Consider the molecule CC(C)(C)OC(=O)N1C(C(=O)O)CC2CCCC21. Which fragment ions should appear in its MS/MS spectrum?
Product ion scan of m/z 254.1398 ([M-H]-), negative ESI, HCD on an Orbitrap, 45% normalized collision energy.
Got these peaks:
{(57.034, 20), (73.065, 30), (152.071, 72), (154.086, 1000), (180.066, 51), (254.139, 62)}
